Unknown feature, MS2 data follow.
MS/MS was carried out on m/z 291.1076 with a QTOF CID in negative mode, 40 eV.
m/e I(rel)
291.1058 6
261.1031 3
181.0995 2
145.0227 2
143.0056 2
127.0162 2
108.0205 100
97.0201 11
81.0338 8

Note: [M-H]- assumed; M = 291.1076 + 1.0073 = 292.1149 Da.
Candidates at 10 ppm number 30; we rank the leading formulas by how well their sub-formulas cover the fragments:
C11H15F3N4O2 +0.6 ppm, 96%
C14H14F2N4O +4.5 ppm, 96%
C11H18F2N4OS -7.1 ppm, 96%
C13H19ClF2N2O -1.8 ppm, 95%
C12H19F2N2O2P -1.2 ppm, 94%
NOTE: C11H15F3N4O2 and C14H14F2N4O tie on coverage -> reporting C11H15F3N4O2 (+0.6 ppm, RDBE 5)
Explained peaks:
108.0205 C4H2N3O-, loss of C7H12F3NO
81.0338 C5H5O-, loss of C6H9F3N4O
Parts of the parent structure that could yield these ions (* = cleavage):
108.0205 *C(=O)Nc1cnn(*)c1
Hence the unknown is CC1OCCNC1C(=O)Nc1cnn(CC(F)(F)F)c1, corresponding to C11H15F3N4O2.
